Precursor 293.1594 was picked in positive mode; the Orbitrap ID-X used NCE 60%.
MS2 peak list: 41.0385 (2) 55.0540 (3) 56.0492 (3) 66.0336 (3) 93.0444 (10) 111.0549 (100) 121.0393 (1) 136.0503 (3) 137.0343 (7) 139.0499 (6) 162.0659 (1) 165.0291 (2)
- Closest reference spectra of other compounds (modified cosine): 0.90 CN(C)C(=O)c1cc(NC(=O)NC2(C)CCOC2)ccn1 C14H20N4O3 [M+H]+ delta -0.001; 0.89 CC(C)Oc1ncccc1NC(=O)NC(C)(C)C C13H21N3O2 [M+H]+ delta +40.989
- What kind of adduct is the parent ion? [M+H]+
- Neutral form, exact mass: 292.1535
- Formulas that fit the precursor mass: C13H24O7 (-0.3 ppm), C9H20F4N4O2 (-0.4 ppm), C14H20N4O3 (-4.9 ppm); 11 CHNOPSFCl formulas within 5 ppm
- MolecularFormula: C14H20N4O3
- What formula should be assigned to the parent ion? C14H21N4O3+
- Assign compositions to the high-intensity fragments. 136.0503 C6H6N3O+, 111.0549 C5H7N2O+, 93.0444 C5H5N2+
- Give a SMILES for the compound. CC1(C)CC(NC(=O)Nc2ccc(C(N)=O)nc2)CCO1
